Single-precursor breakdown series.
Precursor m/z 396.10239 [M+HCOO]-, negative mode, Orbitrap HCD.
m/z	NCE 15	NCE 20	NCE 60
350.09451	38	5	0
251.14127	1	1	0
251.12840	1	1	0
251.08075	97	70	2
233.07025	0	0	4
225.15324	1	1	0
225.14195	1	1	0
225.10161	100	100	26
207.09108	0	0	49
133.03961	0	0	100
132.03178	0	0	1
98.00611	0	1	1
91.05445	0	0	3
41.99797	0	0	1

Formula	C19H17N3O2S
Smiles	c1csc(NC(=O)Nc2ccccc2NC(=O)c2ccccc2C)c1
